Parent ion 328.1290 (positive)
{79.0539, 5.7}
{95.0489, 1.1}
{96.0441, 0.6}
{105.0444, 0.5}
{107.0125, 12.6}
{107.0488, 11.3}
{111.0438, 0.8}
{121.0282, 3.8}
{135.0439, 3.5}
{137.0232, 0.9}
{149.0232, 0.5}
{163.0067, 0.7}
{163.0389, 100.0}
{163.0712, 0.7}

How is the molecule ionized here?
[M+H]+
Formulas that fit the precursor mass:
C17H17N3O4 (-0.6 ppm), C10H23ClN5O3P (-3.0 ppm), C11H23Cl2N5O2 (-3.5 ppm), C11H26N3O2PS2 (+4.0 ppm); 26 CHNOPSFCl formulas within 5 ppm
Q: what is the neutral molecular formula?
C17H17N3O4
Determine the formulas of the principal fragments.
163.0389 C9H7O3+; 135.0439 C8H7O2+; 121.0282 C7H5O2+; 107.0488 C7H7O+; 107.0125 C6H3O2+; 79.0539 C6H7+
Substructure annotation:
amide, benzene ring, pyrrolidine
SMILES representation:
O=C(c1cccc2c1OCCO2)N1CCC(Oc2cnccn2)C1
MS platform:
Orbitrap ID-X
CE:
60% (normalized)
